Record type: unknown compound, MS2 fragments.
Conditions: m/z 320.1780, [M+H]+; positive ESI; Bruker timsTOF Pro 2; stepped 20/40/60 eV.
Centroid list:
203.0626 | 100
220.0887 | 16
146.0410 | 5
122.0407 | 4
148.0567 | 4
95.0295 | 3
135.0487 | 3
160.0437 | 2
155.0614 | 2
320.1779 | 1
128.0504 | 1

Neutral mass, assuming [M+H]+: 320.1780 - 1.0073 = 319.1707 Da.
formula_candidates=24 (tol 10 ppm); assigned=C17H22FN3O2; error=+3.5 ppm; rdbe=8
Product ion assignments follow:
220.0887 C11H11FN3O+, loss of C6H12O
203.0626 C11H8FN2O+, loss of C6H15NO
146.0410 C9H5FN+, loss of C8H18N2O2
95.0295 C6H4F+, loss of C11H19N3O2
Fragment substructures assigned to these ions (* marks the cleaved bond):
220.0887 *NC(=O)c1nn(-c2ccc(F)cc2)cc1C
203.0626 *C(=O)c1nn(-c2ccc(F)cc2)cc1C
95.0295 *c1ccc(F)cc1
Confirmed: CCCC(C)(CO)NC(=O)c1nn(-c2ccc(F)cc2)cc1C (C17H22FN3O2).
